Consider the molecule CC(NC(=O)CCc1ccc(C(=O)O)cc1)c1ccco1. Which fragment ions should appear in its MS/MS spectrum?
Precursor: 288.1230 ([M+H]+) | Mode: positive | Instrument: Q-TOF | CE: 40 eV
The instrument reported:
176.0713[105] = C10H10NO2+
131.0492[77] = C9H7O+
95.0498[999] = C6H7O+
67.0563[94]
